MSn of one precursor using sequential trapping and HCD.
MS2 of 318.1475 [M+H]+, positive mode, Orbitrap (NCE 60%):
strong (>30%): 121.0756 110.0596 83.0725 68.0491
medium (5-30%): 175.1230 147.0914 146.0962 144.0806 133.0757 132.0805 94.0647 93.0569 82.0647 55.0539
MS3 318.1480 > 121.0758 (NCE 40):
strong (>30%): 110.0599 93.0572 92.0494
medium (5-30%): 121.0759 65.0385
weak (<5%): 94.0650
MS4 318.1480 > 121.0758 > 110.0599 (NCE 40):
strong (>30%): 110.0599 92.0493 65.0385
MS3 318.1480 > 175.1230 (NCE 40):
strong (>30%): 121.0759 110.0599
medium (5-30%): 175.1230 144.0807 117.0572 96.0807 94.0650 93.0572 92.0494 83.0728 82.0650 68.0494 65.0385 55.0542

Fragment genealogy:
C16H21ClN5+ -(C9H12ClN3)-> C7H9N2+
C16H21ClN5+ -(C5H6ClN3)-> C11H15N2+
formula	C16H20ClN5
smiles	c1(CN2CCC(N(C)c3ncc(Cl)cn3)CC2)ccccn1
